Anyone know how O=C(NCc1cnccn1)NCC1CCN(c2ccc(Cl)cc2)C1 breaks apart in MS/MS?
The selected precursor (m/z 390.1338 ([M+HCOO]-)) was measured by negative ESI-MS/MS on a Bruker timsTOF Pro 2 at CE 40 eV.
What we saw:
108.053 29
108.057 37 C5H6N3-
134.036 100 C6H4N3O-
256.172 14
344.131 13 C17H19ClN5O-
